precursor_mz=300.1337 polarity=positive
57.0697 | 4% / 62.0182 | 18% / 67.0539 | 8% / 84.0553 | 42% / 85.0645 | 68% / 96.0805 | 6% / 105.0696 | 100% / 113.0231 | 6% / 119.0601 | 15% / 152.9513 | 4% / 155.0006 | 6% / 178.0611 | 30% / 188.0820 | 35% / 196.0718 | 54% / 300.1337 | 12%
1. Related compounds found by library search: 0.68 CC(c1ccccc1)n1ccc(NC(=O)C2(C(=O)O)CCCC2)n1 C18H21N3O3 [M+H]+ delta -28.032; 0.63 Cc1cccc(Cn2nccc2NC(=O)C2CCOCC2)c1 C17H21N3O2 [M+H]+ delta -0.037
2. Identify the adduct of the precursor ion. [M+H]+
3. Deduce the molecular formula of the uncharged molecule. C16H17N3O3
4. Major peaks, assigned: 196.0718 C8H10N3O3+; 188.0820 C10H10N3O+; 178.0611 C8H8N3O2+; 105.0696 C8H9+; 84.0553 C3H6N3+
5. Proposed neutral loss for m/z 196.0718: C8H8
6. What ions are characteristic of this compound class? 57.0697 = butyl cation
7. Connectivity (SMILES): CC(c1ccccc1)n1ccc(NC(=O)C2(C(=O)O)CC2)n1
8. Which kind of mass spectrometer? Orbitrap ID-X
9. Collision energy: 30% (normalized)
